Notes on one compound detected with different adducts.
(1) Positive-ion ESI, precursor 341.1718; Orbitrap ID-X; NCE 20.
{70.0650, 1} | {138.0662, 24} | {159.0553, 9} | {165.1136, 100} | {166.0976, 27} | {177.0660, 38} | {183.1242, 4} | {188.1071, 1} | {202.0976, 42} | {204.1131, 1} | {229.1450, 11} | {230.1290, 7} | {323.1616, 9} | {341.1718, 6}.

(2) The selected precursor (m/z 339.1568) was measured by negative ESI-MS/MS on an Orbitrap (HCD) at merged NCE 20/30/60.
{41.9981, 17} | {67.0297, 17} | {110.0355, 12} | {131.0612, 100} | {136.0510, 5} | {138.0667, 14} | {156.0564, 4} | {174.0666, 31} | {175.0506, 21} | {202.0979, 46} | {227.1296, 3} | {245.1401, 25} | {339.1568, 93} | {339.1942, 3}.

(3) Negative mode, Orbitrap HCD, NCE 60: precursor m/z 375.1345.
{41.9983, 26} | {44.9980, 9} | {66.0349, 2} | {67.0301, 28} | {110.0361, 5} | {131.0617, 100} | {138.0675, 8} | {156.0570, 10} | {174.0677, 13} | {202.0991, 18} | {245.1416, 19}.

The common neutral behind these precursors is 340.1645 from 341.1718 as [M+H]+, 340.1641 from 339.1568 as [M-H]-, 340.1651 from 375.1345 as [M+Cl]-.
1. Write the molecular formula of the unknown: C17H20N6O2
2. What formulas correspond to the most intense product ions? from the [M-H]- precursor, 245.1401 C13H17N4O-; 202.0979 C11H12N3O-; 174.0666 C9H8N3O-; 131.0612 C8H7N2-; 41.9981 CNO-
3. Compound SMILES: c1(C)cc(C(=O)N(CC)CCNC(=O)c2ccn[nH]2)c2[nH]ncc2c1
